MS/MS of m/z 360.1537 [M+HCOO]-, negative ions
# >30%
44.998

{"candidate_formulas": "C13H17N9O (-0.3 ppm), C15H20F3N3O (-1.1 ppm), C10H26FN5OS2 (-2.5 ppm); 16 CHNOPSFCl formulas within 5 ppm", "formula": "C15H20F3N3O", "groups": "amide, pyridine, pyrrolidine, trifluoromethyl", "smiles": "CC(C)(C)NC(=O)C1CCN(c2cccc(C(F)(F)F)n2)C1", "instrument": "Orbitrap ID-X", "collision_energy": "stepped or merged NCE 15/20/60"}
